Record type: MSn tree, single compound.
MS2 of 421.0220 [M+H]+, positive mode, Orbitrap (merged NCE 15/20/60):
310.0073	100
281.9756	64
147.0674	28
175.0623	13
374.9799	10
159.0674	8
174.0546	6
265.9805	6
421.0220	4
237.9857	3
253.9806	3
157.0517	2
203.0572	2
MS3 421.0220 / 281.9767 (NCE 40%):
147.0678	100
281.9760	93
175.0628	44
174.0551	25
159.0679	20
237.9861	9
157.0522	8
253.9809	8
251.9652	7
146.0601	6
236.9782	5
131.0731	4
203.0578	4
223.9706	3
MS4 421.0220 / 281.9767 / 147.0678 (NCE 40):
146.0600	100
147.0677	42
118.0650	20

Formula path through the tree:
C18H18BrN2O3S+, minus C7H9NS gives C11H9BrNO3+
Q: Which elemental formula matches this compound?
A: C18H17BrN2O3S
Q: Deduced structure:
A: CCOC(=O)c1c(CSc2ccccn2)n(C)c2cc(Br)c(O)cc12
Q: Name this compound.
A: ethyl 6-bromo-5-hydroxy-1-methyl-2-[(pyridin-2-ylsulfanyl)methyl]-1H-indole-3-carboxylate
